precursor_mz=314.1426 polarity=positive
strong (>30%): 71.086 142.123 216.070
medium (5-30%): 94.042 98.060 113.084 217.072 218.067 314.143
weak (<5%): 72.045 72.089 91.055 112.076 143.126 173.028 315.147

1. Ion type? [M+H]+
2. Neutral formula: C15H23NO4S
3. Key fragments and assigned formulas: 216.070 C9H14NO3S+; 142.123 C8H16NO+; 113.084 C6H11NO+; 94.042 C6H6O+; 71.086 C5H11+
4. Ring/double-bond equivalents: 5
5. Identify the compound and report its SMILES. S(C)(=O)(=O)c1ccc(OCCNC(=O)C(C)(C)CC)cc1
6. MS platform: Bruker timsTOF Pro 2
7. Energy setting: 20/40/60 eV combined
8. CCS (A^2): 179.8
